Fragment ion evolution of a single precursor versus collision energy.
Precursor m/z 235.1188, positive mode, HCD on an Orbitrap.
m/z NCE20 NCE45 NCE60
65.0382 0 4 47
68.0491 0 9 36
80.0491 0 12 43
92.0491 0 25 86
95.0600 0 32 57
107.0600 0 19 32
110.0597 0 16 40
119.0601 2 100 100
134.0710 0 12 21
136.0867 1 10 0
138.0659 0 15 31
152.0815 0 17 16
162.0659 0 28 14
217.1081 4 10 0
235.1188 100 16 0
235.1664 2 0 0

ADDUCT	[M+H]+
FRAGMENTS	217.1081 C11H13N4O+, 107.0600 C6H7N2+, 95.0600 C5H7N2+, 80.0491 C5H6N+
FORMULA	C11H14N4O2
SMILES	CCc1nccn1-c1c(C(=O)O)c(C)nn1C
